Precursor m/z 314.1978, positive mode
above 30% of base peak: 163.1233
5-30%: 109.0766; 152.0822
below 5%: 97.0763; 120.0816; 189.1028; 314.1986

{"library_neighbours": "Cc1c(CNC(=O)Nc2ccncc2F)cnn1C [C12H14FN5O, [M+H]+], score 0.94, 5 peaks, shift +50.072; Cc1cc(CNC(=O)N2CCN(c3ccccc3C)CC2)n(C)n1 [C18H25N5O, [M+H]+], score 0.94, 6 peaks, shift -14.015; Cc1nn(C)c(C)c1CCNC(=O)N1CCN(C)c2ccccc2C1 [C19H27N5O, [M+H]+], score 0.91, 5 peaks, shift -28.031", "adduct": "[M+H]+", "formula": "C17H23N5O", "fragments": "163.1233 C10H15N2+, 152.0822 C7H10N3O+, 109.0766 C6H9N2+", "smiles": "Cc1cc(CNC(=O)N2CCN(c3ccccc3)CC2)n(C)n1", "name": "N-[(1,3-dimethyl-1H-pyrazol-5-yl)methyl]-4-phenylpiperazine-1-carboxamide", "instrument": "Bruker timsTOF Pro 2", "collision_energy": "20 eV", "ccs": "182.6"}
